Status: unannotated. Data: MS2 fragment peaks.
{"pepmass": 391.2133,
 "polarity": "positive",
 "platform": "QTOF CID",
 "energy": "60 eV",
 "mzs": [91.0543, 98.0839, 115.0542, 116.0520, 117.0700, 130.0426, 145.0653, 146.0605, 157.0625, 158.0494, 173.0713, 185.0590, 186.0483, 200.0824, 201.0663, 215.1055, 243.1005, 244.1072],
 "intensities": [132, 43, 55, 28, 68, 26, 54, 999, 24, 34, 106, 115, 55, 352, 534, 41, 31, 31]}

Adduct [M+H]+ -> M = 391.2133 - 1.0073 = 390.2060 Da
Only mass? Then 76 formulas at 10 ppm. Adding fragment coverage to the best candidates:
C23H26N4O2 +1.1 ppm, 99%
C20H27FN4O3 -1.8 ppm, 100%
C21H31N2O3P -3.1 ppm, 99%
C16H23FN10O +5.1 ppm, 100%
The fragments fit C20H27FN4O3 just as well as C23H26N4O2, but the true formula is C23H26N4O2 (+1.1 ppm, RDBE 13).
With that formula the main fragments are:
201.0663 C11H9N2O2+, loss of C12H18N2
200.0824 C11H10N3O+, loss of C12H17NO
173.0713 C10H9N2O+, loss of C13H18N2O
146.0605 C9H8NO+, loss of C14H19N3O
91.0543 C7H7+, loss of C16H20N4O2; benzyl/tropylium
Structure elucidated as COc1ccc(-c2cc(C(=O)N3CCN(C)CC3Cc3ccccc3)[nH]n2)cc1; its formula is C23H26N4O2.
